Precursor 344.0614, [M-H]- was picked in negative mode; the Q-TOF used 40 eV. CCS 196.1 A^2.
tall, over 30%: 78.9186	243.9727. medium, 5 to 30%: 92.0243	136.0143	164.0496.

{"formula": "C13H20BrN3O3", "diagnostic_ions": "78.9186 = bromide", "rdbe": "5", "smiles": "CCOC(=O)c1ncc(Br)c(NCC(O)C(C)(C)C)n1", "name": "ethyl 5-bromo-4-[(2-hydroxy-3,3-dimethylbutyl)amino]pyrimidine-2-carboxylate"}
